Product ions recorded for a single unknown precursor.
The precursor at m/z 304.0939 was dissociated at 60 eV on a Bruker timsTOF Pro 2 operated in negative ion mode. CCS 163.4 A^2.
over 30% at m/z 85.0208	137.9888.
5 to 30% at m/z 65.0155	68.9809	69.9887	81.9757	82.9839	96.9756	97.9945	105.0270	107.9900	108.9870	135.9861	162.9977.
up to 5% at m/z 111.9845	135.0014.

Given [M-H]-, one obtains M = 304.0939 + 1.0073 = 305.1012 Da.
Candidates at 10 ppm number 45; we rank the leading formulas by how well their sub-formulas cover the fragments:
C12H17F2N3O2S +0.7 ppm, 100%
C13H21FNO2PS -0.9 ppm, 100%
C15H16FN3OS +4.5 ppm, 100%
C12H20FN3OS2 -6.6 ppm, 92%
C10H22F2NO3PS -4.7 ppm, 90%
Coverage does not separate C12H17F2N3O2S from C15H16FN3OS; the formula is C12H17F2N3O2S (+0.7 ppm, RDBE 5).
Identify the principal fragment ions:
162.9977 C7H3N2OS-, loss of C5H13F2NO
137.9888 C5H2N2OS-, loss of C7H14F2NO
135.9861 C6H2NOS-, loss of C6H14F2N2O
108.9870 C4HN2S-, loss of C8H15F2NO2
97.9945 C3H2N2S-, loss of C9H14F2NO2
82.9839 C3HNS-, loss of C9H15F2N2O2
81.9757 C3NS-, loss of C9H16F2N2O2
68.9809 C3HS-, loss of C9H15F2N3O2
Fragmentation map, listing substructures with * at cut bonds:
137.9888 *Nc1nc(CC(*)=O)cs1
97.9945 *Nc1nc(*)cs1
82.9839 *c1csc(*)n1
81.9757 *c1csc(*)n1
Taken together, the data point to O=C(Cc1csc(NCC(F)F)n1)N1CCCC(O)C1 (C12H17F2N3O2S).
